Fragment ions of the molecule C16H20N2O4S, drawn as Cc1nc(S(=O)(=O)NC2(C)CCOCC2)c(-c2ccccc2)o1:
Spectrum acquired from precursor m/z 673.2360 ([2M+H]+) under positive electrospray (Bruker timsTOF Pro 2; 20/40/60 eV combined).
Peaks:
239.049 100 C10H11N2O3S+
337.122 24 C16H21N2O4S+
222.023 23 C10H8NO3S+
158.060 7 C10H8NO+
105.034 7
240.032 3 C10H10NO4S+
